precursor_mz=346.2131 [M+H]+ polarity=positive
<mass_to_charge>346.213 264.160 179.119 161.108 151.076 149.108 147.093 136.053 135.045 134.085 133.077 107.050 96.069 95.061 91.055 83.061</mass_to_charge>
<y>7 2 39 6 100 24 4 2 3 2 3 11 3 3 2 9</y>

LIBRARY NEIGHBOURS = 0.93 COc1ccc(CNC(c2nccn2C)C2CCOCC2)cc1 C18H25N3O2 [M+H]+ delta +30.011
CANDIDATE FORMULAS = C19H27N3O3 (+1.7 ppm), C9H28FN9O2S (-3.6 ppm), C12H24FN9O2 (+6.2 ppm), C19H30ClF2N (+6.8 ppm); 27 CHNOPSFCl formulas within 10 ppm
FORMULA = C19H27N3O3
FRAGMENTS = 179.119 C10H15N2O+; 151.076 C9H11O2+; 149.108 C9H13N2+
DIAGNOSTIC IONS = 107.050 = hydroxybenzyl
SMILES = COc1ccc(CNC(c2nccn2C)C2CCOCC2)cc1OC
INSTRUMENT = Bruker timsTOF Pro 2
COLLISION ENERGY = stepped 20/40/60 eV
CCS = 181.0
